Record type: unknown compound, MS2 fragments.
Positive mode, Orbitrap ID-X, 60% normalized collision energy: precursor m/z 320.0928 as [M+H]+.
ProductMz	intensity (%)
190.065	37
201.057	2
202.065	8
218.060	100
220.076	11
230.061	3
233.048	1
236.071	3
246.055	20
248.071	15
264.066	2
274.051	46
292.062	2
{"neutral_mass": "319.0845", "precursor_ion": "C19H14NO4+", "fragments": "274.051 C17H8NO3+; 248.071 C16H10NO2+; 246.055 C16H8NO2+; 220.076 C15H10NO+; 218.060 C15H8NO+; 202.065 C15H8N+; 190.065 C14H8N+", "neutral_losses": "C2H6O (ethanol) to 274.051, C3H6O2 (C3H6O2 (methyl acetate or propionic acid)) to 246.055", "formula": "C19H13NO4", "rdbe": "14", "class": "Anthracenes", "groups": "ester; ketone; benzene ring; pyridine", "smiles": "CCOC(=O)c1c2c3c(cccc3[nH]c1=O)C(=O)c1ccccc1-2", "name": "NQDI-1"}
